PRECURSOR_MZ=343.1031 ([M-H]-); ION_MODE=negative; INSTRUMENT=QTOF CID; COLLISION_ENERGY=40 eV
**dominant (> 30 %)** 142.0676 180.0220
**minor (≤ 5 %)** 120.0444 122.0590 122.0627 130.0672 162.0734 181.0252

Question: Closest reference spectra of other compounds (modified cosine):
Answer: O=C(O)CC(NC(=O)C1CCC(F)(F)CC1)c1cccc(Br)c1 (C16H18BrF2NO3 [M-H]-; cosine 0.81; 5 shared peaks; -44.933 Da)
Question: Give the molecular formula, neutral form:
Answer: C16H19ClF2N2O2
Question: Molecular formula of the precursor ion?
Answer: C16H18ClF2N2O2-
Question: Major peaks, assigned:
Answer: 180.0220 C9H7ClNO-; 142.0676 C7H9FNO-
Question: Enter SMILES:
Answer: c1(C(CC(N)=O)NC(=O)C2CCC(F)(F)CC2)cccc(Cl)c1
